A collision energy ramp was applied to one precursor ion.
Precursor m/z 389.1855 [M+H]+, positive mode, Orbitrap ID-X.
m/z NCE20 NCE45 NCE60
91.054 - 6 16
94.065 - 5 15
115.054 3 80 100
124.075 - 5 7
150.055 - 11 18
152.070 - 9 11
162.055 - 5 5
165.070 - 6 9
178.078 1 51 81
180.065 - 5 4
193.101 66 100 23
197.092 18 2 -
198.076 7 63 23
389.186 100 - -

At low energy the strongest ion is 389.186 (C24H25N2O3+), but at high energy 115.054 (C9H7+) outgrows it.
FRAGMENTS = 197.092 C9H13N2O3+; 193.101 C15H13+; 178.078 C14H10+; 152.070 C8H10NO2+; 150.055 C8H8NO2+; 115.054 C9H7+; 94.065 C6H8N+; 91.054 C7H7+
FORMULA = C24H24N2O3
SMILES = C1(c2nc(C(=O)N3Cc4ccccc4C(c4ccccc4)C3)co2)CCOCC1
